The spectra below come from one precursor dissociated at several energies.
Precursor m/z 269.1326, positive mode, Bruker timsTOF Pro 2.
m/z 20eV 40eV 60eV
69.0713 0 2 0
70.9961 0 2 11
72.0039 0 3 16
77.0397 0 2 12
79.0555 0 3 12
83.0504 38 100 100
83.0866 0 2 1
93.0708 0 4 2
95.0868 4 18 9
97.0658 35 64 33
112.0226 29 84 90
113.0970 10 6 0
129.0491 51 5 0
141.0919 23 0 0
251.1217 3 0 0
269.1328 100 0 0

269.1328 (C13H21N2O2S+) rules the low-energy spectrum, and 83.0504 (C5H7O+) rules the high-energy one.
Question: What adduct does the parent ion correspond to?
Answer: [M+H]+
Question: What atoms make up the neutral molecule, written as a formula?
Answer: C13H20N2O2S
Question: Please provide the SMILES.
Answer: Cc1csc(CNC(=O)C(C)C2CCOCC2)n1
Question: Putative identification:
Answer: N-[(4-methyl-1,3-thiazol-2-yl)methyl]-2-(oxan-4-yl)propanamide
